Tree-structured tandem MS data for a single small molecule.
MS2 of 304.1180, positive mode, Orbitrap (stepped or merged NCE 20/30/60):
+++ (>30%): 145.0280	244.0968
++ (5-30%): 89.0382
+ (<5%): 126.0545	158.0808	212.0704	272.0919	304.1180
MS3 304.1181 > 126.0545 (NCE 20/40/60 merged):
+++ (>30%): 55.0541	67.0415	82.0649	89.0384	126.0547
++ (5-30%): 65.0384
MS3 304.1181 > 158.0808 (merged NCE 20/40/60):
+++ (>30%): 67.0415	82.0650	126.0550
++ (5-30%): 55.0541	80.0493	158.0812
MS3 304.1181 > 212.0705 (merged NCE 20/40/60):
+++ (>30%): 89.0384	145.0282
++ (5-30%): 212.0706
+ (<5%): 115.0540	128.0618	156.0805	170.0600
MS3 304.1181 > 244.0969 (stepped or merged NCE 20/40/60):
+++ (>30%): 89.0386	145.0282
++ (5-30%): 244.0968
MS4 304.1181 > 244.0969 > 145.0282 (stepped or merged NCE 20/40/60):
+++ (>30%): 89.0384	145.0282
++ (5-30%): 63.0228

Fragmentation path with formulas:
C16H18NO5+ -(C10H10O3)-> C6H8NO2+
C16H18NO5+ -(C9H6O2)-> C7H12NO3+
C16H18NO5+ -(C3H8O3)-> C13H10NO2+
C16H18NO5+ -(C2H4O2)-> C14H14NO3+ -(C5H9NO)-> C9H5O2+
{"adduct": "[M+H]+", "formula": "C16H17NO5", "smiles": "COC(=O)C1CC(OC)CN1C(=O)c1cc2ccccc2o1"}
